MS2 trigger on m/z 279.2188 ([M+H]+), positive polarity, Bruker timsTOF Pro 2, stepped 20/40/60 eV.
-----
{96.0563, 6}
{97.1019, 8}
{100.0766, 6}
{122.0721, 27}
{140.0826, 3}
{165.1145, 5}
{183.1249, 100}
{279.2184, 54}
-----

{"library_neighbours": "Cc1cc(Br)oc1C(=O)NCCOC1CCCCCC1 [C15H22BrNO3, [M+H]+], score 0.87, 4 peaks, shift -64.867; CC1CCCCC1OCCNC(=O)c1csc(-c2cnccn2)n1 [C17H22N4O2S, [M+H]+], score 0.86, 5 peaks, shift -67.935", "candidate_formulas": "C12H27FN4O2 (-1.0 ppm), C13H31N2O2P (-2.8 ppm), C15H26N4O (+3.1 ppm), C14H30O5 (+7.9 ppm), C8H23FN10 (+8.6 ppm); 7 CHNOPSFCl formulas within 10 ppm", "formula": "C15H26N4O", "fragments": "183.1249 C8H15N4O+; 122.0721 C6H8N3+; 97.1019 C7H13+", "smiles": "CC1CCCCC1OCCNC1CCc2ncnn2C1"}
